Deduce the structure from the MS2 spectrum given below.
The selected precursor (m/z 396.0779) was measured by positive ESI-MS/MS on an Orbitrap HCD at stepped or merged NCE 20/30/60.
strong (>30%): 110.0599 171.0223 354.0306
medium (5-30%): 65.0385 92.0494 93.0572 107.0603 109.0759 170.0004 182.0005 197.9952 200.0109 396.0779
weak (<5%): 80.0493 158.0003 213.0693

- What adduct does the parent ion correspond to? [M+H]+
- Neutral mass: 395.0707
- Write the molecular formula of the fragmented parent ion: C17H19ClN3O4S+
- Write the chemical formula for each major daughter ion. 354.0306 C14H13ClN3O4S+, 182.0005 C8H5ClNO2+, 171.0223 C6H7N2O2S+, 107.0603 C6H7N2+, 92.0494 C6H6N+
- Label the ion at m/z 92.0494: C6H6N+
- Which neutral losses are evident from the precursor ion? C3H6 (propene) to 354.0306
- Elemental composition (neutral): C17H18ClN3O4S
- RDB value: 10
- Groups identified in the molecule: lactam; sulfonamide; benzene ring; pyridine; aryl chloride
- Best-matching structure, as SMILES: CC(C)N(Cc1ccccn1)S(=O)(=O)c1cc2c(cc1Cl)NC(=O)CO2
